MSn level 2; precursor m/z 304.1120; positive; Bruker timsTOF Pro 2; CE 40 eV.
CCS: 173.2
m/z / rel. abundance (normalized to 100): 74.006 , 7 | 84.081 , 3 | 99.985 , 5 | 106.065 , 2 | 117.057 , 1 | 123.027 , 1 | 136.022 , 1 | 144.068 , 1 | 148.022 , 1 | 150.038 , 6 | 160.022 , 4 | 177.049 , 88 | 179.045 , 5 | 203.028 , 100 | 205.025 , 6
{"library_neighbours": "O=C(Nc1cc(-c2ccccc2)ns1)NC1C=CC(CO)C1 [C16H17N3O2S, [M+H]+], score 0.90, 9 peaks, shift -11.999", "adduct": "[M+H]+", "neutral_mass": "303.1041", "candidate_formulas": "C15H17N3O2S (+1.9 ppm), C7H13F4N7O2 (-6.5 ppm), C8H20ClFN5O2P (+6.6 ppm), C11H23ClFNO3S (-7.9 ppm); 45 CHNOPSFCl formulas within 10 ppm", "formula": "C15H17N3O2S", "smiles": "O=C(NCC(O)C1CC1)Nc1cc(-c2ccccc2)ns1"}
